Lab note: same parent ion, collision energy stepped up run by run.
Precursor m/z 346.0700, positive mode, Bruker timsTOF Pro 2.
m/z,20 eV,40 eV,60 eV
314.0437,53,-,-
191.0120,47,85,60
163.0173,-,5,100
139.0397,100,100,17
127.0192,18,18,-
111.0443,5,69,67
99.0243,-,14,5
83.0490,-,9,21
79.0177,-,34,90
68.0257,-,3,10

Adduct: [M+H]+
Major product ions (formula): 314.0437 C14H8F4NO3+; 191.0120 C8H3F4O+; 111.0443 C6H7O2+; 83.0490 C5H7O+; 79.0177 C5H3O+; 68.0257 C4H4O+
Predicted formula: C15H11F4NO4
What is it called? methyl 5-({[4-fluoro-2-(trifluoromethyl)phenyl]formamido}methyl)furan-2-carboxylate
Please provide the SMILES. c1(C(F)(F)F)cc(F)ccc1C(=O)NCc1ccc(C(=O)OC)o1
